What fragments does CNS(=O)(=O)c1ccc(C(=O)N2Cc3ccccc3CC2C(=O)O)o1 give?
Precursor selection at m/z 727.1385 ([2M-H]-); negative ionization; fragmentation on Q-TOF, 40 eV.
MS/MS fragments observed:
S, over 30%:
363.065 [C16H15N2O6S-]
W, up to 5%:
224.073 [C14H10NO2-] / 93.998 [CH4NO2S-] / 160.007 [C5H6NO3S-]
CCS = 243.6
